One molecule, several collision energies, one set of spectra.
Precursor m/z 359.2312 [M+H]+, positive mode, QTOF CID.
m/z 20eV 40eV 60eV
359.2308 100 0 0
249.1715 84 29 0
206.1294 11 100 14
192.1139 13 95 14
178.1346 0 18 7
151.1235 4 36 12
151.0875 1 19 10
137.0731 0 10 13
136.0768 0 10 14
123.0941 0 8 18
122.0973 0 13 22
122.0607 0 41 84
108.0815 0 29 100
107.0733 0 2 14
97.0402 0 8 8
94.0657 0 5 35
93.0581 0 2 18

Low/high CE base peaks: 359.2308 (C17H27N8O+) / 108.0815 (C7H10N+).
What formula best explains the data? C17H26N8O
Report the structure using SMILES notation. CCc1noc(C23CCN(C)CC2CN(Cc2nnnn2C2CC2)C3)n1
